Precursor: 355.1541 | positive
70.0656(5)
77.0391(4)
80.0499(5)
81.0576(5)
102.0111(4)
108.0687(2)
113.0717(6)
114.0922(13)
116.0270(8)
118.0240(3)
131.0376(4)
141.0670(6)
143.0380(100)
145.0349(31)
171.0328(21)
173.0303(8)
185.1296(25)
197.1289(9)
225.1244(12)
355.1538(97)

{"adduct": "[M+H]+", "candidate_formulas": "C16H23ClN4O3 (+2.7 ppm), C15H23N4O4P (+3.2 ppm), C12H27N4O4PS (-6.3 ppm); 72 CHNOPSFCl formulas within 10 ppm", "formula": "C16H23ClN4O3", "groups": "amide, lactam, pyrazole, aryl chloride", "smiles": "Cc1nn(CC(=O)NC2CCN(C3CCOCC3)C2=O)c(C)c1Cl", "instrument": "Bruker timsTOF Pro 2", "collision_energy": "20/40/60 eV combined", "ccs": "184.2"}
